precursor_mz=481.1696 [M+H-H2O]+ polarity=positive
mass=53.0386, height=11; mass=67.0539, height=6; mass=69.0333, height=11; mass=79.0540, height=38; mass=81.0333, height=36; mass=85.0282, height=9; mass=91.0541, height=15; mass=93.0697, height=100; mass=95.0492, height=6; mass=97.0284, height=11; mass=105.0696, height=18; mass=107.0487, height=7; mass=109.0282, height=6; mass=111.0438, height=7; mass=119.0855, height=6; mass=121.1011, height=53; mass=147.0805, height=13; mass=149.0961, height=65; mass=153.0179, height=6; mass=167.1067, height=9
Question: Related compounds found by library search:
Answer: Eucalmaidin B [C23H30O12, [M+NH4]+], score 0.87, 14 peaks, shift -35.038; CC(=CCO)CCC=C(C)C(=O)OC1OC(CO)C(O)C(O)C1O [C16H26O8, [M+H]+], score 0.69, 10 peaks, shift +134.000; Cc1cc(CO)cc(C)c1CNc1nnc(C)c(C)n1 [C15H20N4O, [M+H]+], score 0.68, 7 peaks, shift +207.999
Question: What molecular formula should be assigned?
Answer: C23H30O12
Question: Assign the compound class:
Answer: Hydrolyzable tannins
Question: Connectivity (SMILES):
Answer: CC(C)(O)C1CC=C(C(=O)OCC2OC(Oc3cc(C(=O)O)cc(O)c3O)C(O)C(O)C2O)CC1
Question: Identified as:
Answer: cypellocarpin A
Question: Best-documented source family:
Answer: Myrtaceae
Question: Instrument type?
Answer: Orbitrap ID-X
Question: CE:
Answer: 60% (normalized)
